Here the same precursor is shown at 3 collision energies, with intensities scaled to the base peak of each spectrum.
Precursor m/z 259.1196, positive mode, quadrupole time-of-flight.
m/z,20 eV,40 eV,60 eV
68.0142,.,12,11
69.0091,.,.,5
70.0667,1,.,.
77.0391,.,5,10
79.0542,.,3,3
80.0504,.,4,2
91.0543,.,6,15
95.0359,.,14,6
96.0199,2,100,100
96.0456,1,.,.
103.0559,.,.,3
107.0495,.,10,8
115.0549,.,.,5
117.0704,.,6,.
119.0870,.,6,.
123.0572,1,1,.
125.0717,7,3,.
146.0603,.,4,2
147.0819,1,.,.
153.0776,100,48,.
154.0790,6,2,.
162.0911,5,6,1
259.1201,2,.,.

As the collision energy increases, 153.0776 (C6H9N4O+) gives way to 96.0199 (C3H2N3O+) as the dominant ion.
Q: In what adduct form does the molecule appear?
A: [M+H]+
Q: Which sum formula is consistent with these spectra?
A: C13H14N4O2
Q: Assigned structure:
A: CC1COc2ccccc2CN1C(=O)c1c[nH]nn1
